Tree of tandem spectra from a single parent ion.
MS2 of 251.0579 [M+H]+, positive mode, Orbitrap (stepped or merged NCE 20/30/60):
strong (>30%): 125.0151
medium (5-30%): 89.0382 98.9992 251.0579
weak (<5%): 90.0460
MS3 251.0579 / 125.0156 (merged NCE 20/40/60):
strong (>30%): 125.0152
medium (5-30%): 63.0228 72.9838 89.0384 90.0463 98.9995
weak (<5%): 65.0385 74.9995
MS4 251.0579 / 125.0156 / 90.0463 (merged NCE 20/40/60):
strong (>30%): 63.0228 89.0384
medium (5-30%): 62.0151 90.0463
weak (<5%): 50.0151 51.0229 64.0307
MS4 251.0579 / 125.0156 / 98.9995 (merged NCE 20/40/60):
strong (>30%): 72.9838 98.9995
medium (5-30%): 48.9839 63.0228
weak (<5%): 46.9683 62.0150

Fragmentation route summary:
C12H12ClN2O2+, minus C5H6N2O2 gives C7H6Cl+, minus Cl gives C7H6+
C12H12ClN2O2+, minus C5H6N2O2 gives C7H6Cl+, minus C2H2 gives C5H4Cl+
- Suggest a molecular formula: C12H11ClN2O2
- Name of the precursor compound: 1-[(3-chlorophenyl)methyl]-3-methyl-1H-pyrazole-4-carboxylic acid
- Structure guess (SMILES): Cc1nn(Cc2cccc(Cl)c2)cc1C(=O)O
